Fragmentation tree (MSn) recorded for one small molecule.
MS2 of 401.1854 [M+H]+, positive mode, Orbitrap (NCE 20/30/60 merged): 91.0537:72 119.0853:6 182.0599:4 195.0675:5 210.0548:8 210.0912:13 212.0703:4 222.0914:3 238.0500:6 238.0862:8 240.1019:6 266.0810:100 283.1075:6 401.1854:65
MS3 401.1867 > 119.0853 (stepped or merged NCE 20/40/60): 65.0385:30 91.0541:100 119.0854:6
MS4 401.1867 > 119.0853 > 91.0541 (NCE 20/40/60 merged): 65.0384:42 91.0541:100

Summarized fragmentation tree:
C25H25N2O3+ -(C16H14N2O3)-> C9H11+ -(C2H4)-> C7H7+
Which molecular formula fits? C25H24N2O3. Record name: 10-ETHYL-11-OXO-N-(2-PHENYLPROPYL)-10,11-DIHYDRODIBENZO[B,F][1,4]OXAZEPINE-8-CARBOXAMIDE. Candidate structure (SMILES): CCN1C(=O)c2ccccc2Oc2ccc(C(=O)NCC(C)c3ccccc3)cc21.
